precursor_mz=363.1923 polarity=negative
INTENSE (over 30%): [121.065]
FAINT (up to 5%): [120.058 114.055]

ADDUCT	[M-H]-
CANDIDATE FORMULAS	C19H28N2O5 (-0.7 ppm), C18H34FO2PS (-1.5 ppm), C14H29ClN6O3 (+1.7 ppm), C15H24N8O3 (+6.7 ppm), C19H29ClN4O (-9.4 ppm); 44 CHNOPSFCl formulas within 10 ppm
FORMULA	C19H28N2O5
FRAGMENTS	121.065 C8H9O-, 114.055 C5H8NO2-
GROUPS	carboxylic acid, amide, tertiary amine, benzene ring, morpholine
SMILES	O=C(O)CN(C)CC1CN(C(=O)CCOc2ccc(C)cc2C)CCO1
INSTRUMENT	Bruker timsTOF Pro 2
COLLISION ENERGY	60 eV
CCS	211.7
